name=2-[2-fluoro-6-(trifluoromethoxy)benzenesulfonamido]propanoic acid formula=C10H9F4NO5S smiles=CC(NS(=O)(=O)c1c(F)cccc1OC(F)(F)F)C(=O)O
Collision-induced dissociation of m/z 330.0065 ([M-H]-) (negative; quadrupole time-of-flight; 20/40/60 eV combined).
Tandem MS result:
Tall | 84.9911 / 282.0061
Medium | 77.9662 / 91.0191 / 177.0168 / 179.0123 / 216.0142 / 240.9797 / 257.9858 / 310.0018
Short | 111.0251 / 176.0092 / 196.0078 / 223.9763 / 224.9846 / 244.0089 / 246.0385 / 330.0071
Collision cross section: 217.7
